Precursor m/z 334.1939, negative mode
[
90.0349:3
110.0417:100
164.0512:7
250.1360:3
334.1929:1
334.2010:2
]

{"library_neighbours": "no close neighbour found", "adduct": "[M-H]-", "formula": "C18H26FN3O2", "smiles": "O=C(CCN1CCN(C2CCCC2O)CC1)Nc1cccc(F)c1", "instrument": "Bruker timsTOF Pro 2", "collision_energy": "40 eV", "ccs": "178.6"}
